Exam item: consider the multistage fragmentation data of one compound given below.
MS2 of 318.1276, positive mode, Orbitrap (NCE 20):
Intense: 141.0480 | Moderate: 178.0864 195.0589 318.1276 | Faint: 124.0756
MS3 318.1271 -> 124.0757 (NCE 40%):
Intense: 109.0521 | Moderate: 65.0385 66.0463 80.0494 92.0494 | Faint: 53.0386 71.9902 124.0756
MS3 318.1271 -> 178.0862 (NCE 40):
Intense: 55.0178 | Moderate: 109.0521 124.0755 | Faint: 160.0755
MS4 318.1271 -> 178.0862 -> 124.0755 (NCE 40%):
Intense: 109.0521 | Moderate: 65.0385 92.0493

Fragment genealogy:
C16H20N3O2S+ -(C9H10N2OS)-> C7H10NO+
C16H20N3O2S+ -(C6H8N2S)-> C10H12NO2+ -(C3H2O)-> C7H10NO+
adduct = [M+H]+
formula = C16H19N3O2S
smiles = COc1ccccc1NC(=O)CCSc1nc(C)cc(C)n1
